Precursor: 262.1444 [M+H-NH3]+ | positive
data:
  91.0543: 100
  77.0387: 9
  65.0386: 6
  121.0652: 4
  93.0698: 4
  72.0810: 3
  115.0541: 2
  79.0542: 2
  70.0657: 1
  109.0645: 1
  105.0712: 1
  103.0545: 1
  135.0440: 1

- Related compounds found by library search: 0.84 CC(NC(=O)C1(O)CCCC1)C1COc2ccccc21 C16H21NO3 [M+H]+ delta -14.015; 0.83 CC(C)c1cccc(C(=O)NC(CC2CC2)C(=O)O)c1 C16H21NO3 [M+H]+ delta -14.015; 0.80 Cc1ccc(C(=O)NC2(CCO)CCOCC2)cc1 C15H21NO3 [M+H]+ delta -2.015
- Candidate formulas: C15H22N2O3 (+2.3 ppm), C9H23N6O2P (+6.0 ppm), C15H25ClF2 (+8.6 ppm), C12H26N2O3S (-9.9 ppm); 13 CHNOPSFCl formulas within 10 ppm
- Give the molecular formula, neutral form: C15H22N2O3
- How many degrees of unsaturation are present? 6
- Which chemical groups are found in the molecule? amide; benzene ring
- Structural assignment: Cc1cccc(OCCC(=O)NCC(C)(C)C(N)=O)c1
- Name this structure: 2,2-dimethyl-3-[3-(3-methylphenoxy)propanamido]propanamide
- MS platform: Bruker timsTOF Pro 2
- Collision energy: 60 eV
- CCS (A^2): 164.3
